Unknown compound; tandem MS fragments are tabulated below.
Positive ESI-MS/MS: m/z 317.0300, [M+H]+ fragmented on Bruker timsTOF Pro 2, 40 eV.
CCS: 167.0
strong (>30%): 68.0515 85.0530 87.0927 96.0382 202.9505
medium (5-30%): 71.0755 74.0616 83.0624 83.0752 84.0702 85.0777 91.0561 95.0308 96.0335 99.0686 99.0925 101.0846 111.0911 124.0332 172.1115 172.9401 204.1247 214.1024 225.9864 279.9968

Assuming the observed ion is [M+H]+, M is 317.0300 - 1.0073 = 316.0227 Da.
Elemental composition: C12H14BrFN2O2, +1.4 ppm, RDBE 6.
Diagnostic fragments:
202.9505 C7H5BrFO+, loss of C5H10N2O
172.9401 C6H3BrF+, loss of C6H12N2O2
96.0382 C6H5F+, loss of C6H10BrN2O2
87.0927 C4H11N2+, loss of C8H4BrFO2
85.0777 C4H9N2+, loss of C8H6BrFO2
85.0530 C4H7NO+, loss of C8H8BrFNO
68.0515 C4H6N+, loss of C8H9BrFNO2
Portions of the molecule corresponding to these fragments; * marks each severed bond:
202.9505 *COc1ccc(Br)cc1F
172.9401 *c1ccc(Br)cc1F
96.0382 *c1ccc(*)c(F)c1
87.0927 *N1CCNCC1
The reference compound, c1(OCC(=O)N2CCNCC2)ccc(Br)cc1F, has the formula C12H14BrFN2O2.
